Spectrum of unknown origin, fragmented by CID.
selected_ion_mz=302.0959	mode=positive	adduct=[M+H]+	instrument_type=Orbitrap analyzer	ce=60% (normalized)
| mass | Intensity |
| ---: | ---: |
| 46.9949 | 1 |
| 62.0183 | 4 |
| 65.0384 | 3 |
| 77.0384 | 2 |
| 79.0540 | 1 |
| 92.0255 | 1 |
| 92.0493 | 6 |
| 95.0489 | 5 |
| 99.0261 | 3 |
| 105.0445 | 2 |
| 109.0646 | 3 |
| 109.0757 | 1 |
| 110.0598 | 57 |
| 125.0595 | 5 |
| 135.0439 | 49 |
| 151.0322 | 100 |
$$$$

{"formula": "C15H15N3O2S", "groups": "amide; methoxy; aniline nitrogen; benzene ring; pyridine", "smiles": "COc1ccc(C(=O)NC(=S)Nc2ncccc2C)cc1", "name": "4-methoxy-N-[(3-methylpyridin-2-yl)carbamothioyl]benzamide"}
